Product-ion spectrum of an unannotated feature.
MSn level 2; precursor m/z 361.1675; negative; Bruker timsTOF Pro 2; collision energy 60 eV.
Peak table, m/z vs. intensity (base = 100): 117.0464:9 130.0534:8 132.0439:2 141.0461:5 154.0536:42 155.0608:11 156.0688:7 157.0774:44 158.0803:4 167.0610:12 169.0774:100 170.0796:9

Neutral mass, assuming [M-H]-: 361.1675 + 1.0073 = 362.1748 Da.
formula_candidates=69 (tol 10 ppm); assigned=C21H22N4O2; error=+1.4 ppm; rdbe=13
Interpreting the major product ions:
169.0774 C11H9N2-, loss of C10H12N2O2
167.0610 C11H7N2-, loss of C10H14N2O2
157.0774 C10H9N2-, loss of C11H12N2O2
156.0688 C10H8N2-, loss of C11H13N2O2
154.0536 C10H6N2-, loss of C11H15N2O2
130.0534 C8H6N2-, loss of C13H15N2O2
117.0464 C7H5N2-, loss of C14H16N2O2
Structure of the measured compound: 3-[2-(2-cyclopropyl-1H-1,3-benzodiazol-1-yl)acetamido]-N,2-dimethylbenzamide, C21H22N4O2, CNC(=O)c1cccc(NC(=O)Cn2c(C3CC3)nc3ccccc32)c1C.
